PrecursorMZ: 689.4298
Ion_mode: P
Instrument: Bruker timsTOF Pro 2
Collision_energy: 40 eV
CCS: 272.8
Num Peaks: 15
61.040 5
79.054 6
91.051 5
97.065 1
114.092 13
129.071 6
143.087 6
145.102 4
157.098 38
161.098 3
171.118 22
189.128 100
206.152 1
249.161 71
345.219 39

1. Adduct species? [2M+H]+
2. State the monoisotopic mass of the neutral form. 344.2100
3. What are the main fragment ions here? 345.219 C20H29N2O3+; 249.161 C14H21N2O2+; 189.128 C13H17O+; 171.118 C13H15+; 157.098 C7H13N2O2+
4. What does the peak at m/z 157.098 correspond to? C7H13N2O2+
5. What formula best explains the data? C20H28N2O3
6. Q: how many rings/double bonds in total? 8
7. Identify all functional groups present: alcohol; urea; benzene ring
8. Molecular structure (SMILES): O=C(NC1C=CC(CO)C1)NC(CC1CCOCC1)c1ccccc1
